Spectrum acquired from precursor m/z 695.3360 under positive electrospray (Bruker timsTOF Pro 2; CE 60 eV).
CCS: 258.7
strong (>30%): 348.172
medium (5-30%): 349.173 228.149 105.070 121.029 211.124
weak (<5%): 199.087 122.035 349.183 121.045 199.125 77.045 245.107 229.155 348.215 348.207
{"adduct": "[2M+H]+", "formula": "C21H21N3O2", "fragments": "348.172 C21H22N3O2+; 228.149 C14H18N3+; 211.124 C14H15N2+; 121.029 C7H5O2+; 105.070 C8H9+", "smiles": "O=C(c1cccc(O)c1)N1CCc2c(ncn2CCc2ccccc2)C1"}
